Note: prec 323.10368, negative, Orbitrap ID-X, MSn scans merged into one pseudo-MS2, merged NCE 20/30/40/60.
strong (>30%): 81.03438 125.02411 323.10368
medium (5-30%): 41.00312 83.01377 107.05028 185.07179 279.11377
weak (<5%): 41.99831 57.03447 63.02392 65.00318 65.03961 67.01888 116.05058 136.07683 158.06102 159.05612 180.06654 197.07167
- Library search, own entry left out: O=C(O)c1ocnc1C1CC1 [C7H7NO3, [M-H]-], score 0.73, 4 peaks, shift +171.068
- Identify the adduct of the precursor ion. [M-H]-
- what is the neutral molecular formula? C18H16N2O4
- What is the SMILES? Cc1cc(OC2CN(C(=O)c3ccc4[nH]ccc4c3)C2)cc(=O)o1
